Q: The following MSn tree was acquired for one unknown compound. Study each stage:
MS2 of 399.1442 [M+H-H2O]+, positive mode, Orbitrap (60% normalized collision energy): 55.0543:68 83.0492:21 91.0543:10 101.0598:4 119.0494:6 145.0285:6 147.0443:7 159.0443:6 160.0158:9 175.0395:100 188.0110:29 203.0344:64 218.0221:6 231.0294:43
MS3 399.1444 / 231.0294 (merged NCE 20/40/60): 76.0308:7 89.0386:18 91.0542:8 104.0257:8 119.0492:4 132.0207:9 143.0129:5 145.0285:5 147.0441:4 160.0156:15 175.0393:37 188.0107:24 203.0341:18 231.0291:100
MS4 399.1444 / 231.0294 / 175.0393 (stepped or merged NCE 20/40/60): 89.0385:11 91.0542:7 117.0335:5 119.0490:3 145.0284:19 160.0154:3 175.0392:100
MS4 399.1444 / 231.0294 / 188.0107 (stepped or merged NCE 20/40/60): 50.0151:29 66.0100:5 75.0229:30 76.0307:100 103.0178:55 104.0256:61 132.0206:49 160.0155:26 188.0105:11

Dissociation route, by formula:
C22H23O7+, minus C10H16O2 gives C12H7O5+, minus C2O2 gives C10H7O3+
C22H23O7+, minus C10H16O2 gives C12H7O5+, minus C2H3O gives C10H4O4+
1. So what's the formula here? C22H24O8
2. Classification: Phenylpropanoids and polyketides > Coumarins and derivatives > Furanocoumarins
3. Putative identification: [3-Hydroxy-1-(4-methoxy-7-oxofuro[3,2-g]chromen-9-yl)oxy-3-methylbutan-2-yl] (E)-2-methylbut-2-enoate
4. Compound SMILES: O(C(=O)C(C)=CC)C(COc1c2occc2c(OC)c2ccc(=O)oc12)C(C)(C)O
